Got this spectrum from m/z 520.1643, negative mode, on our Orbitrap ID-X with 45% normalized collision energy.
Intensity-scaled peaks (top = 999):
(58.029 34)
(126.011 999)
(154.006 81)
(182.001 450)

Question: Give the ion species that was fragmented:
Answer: [M-H]-
Question: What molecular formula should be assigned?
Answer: C28H28ClN3O5
Question: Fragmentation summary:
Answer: 182.001 C8H5ClNO2-, 154.006 C7H5ClNO-, 126.011 C6H5ClN-, 58.029 C2H4NO-
Question: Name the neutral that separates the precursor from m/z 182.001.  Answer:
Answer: C20H22N2O3
Question: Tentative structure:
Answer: O=C(COCC(=O)N1CCN(C(c2ccccc2)c2ccccc2)CC1)Nc1ccc(Cl)cc1C(=O)O
